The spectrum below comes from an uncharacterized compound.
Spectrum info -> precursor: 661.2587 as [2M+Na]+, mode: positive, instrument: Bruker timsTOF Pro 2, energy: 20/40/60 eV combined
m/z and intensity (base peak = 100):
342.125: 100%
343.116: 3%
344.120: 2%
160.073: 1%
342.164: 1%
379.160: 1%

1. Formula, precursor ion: C32H42N6NaO4S2+
2. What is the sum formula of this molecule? C16H21N3O2S
3. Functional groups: alcohol; urea; benzene ring; thiazole
4. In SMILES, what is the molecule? Cc1nc(C)c(CCNC(=O)NC(CO)c2ccccc2)s1
5. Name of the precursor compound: 3-[2-(2,4-dimethyl-1,3-thiazol-5-yl)ethyl]-1-[(1S)-2-hydroxy-1-phenylethyl]urea
